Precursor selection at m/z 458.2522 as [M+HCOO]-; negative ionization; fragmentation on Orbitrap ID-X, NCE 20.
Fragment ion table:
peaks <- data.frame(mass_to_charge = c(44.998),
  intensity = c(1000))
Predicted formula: C21H31N7O2. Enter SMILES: CCOc1ccc(-n2nnnc2CN2CCN(C(=O)NC3CCCCC3)CC2)cc1.
